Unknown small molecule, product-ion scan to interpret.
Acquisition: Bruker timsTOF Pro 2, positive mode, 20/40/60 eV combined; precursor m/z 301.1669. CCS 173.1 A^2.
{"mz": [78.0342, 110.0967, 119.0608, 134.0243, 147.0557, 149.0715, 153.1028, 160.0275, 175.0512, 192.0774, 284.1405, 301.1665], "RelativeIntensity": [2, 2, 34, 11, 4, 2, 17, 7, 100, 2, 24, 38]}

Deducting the [M+H]+ adduct from the precursor gives 301.1669 - 1.0073 = 300.1596 Da.
Filtering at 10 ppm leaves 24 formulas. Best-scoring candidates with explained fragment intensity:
C9H20N10S +1.0 ppm, 88%
C8H22ClFN8O +2.4 ppm, 66%
C16H20N4O2 +3.3 ppm, 100%
Going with C16H20N4O2 here - most fragments fit it, +3.3 ppm off, RDBE 9.
Product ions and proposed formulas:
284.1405 C16H18N3O2+, loss of ammonia (H3N)
175.0512 C9H7N2O2+, loss of C7H14N2
160.0275 C8H4N2O2+, loss of C8H17N2
153.1028 C8H13N2O+, loss of C8H8N2O
147.0557 C8H7N2O+, loss of C8H14N2O
134.0243 C7H4NO2+, loss of C9H17N3
119.0608 C7H7N2+, loss of C9H14N2O2
What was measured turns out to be Cn1cc(-c2ccoc2C(=O)N2CC3CCCC3(N)C2)cn1, i.e. C16H20N4O2.
